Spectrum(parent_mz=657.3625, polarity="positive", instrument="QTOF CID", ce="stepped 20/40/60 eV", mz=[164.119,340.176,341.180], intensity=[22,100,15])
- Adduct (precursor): [2M+Na]+
- Molecule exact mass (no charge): 317.1852
- What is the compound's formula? C16H23N5O2
- Structure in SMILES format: c1cc(CN2CCCCC2c2nnc(C3CCOCC3)o2)n[nH]1
- Any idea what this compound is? 2-[5-(oxan-4-yl)-1,3,4-oxadiazol-2-yl]-1-[(1H-pyrazol-3-yl)methyl]piperidine
